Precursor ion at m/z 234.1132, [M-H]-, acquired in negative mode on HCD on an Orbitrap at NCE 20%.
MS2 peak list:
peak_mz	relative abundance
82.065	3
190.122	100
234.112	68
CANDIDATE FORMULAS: C11H19F2NS (-0.6 ppm), C13H17NO3 (-1.6 ppm), C6H17N7OS (-4.5 ppm); 6 CHNOPSFCl formulas within 5 ppm
FORMULA: C13H17NO3
PRECURSOR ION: C13H16NO3-
CLASS: Organic acids and derivatives > Carboxylic acids and derivatives > Amino acids, peptides, and analogues
SMILES: CC(C)CC(NC(=O)c1ccccc1)C(=O)O
NAME: Benzoyl-dl-leucine
